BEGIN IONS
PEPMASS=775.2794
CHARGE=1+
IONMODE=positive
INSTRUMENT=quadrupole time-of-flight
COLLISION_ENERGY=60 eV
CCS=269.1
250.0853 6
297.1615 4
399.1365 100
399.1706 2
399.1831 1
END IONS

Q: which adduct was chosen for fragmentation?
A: [2M+Na]+
Q: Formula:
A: C19H24N2O4S
Q: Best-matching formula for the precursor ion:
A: C38H48N4NaO8S2+
